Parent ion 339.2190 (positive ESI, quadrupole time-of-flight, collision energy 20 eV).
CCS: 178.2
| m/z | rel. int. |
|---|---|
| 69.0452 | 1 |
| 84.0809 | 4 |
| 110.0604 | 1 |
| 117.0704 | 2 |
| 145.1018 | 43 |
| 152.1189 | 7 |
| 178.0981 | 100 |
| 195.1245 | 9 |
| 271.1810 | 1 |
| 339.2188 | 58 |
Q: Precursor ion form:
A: [M+H]+
Q: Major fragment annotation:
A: 195.1245 C9H15N4O+; 178.0981 C9H12N3O+; 152.1189 C8H14N3+; 145.1018 C11H13+; 84.0809 C5H10N+
Q: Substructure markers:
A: 84.0809 = tetrahydropyridinium (piperidine type)
Q: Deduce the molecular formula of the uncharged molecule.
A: C20H26N4O
Q: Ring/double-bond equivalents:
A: 10
Q: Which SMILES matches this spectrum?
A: C(c1ccccc1)C1(CNC(=O)N2CCC(n3cccn3)CC2)CC1
